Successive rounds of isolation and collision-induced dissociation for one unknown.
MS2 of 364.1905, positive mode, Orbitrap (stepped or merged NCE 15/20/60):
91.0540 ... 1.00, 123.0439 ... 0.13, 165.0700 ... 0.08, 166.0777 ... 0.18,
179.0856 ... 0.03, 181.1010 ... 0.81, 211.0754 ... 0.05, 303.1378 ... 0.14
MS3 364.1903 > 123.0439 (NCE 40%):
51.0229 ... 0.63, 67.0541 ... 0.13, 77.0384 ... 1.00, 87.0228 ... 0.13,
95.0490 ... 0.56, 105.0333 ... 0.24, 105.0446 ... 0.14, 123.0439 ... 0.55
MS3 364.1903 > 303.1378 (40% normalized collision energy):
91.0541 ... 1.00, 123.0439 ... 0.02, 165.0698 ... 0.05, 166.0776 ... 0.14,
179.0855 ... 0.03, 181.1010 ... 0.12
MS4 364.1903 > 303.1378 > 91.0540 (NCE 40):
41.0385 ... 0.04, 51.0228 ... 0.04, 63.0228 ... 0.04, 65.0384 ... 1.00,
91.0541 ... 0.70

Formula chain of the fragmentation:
C23H26NO3+ -(C2H7NO)-> C21H19O2+ -(C14H12O2)-> C7H7+
{"adduct": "[M+H]+", "formula": "C23H25NO3", "smiles": "OCCNCc1ccc(OCc2ccccc2)c(OCc2ccccc2)c1"}
